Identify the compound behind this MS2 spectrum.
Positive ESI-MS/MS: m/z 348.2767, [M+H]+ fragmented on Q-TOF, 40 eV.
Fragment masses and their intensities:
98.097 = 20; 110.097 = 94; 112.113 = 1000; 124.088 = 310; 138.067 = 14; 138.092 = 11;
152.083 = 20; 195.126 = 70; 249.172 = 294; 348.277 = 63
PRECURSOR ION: C19H34N5O+
FRAGMENTS: 249.172 C13H21N4O+; 195.126 C9H15N4O+; 124.088 C6H10N3+; 112.113 C7H14N+; 110.097 C7H12N+
FORMULA: C19H33N5O
RDBE: 6
GROUPS: amide; tertiary amine; piperidine; pyrazole
SMILES: Cc1cc(NC(=O)CN2CCCC(CN3CCCCCC3)C2)n(C)n1
